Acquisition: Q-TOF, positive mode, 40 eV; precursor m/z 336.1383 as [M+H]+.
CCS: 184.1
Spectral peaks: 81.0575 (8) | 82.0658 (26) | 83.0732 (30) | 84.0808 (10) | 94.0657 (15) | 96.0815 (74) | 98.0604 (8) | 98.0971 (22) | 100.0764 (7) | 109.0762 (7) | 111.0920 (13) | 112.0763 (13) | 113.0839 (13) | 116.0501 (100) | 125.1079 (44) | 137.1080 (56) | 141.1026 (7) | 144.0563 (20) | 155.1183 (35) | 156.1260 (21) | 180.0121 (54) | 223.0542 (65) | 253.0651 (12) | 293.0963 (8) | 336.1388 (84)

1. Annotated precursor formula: C16H22N3O3S+
2. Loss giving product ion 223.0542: C6H11NO
3. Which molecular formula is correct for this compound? C16H21N3O3S
4. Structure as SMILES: Cc1cc(S(=O)(=O)N2CCOC3CCN(C)CC32)ccc1C#N
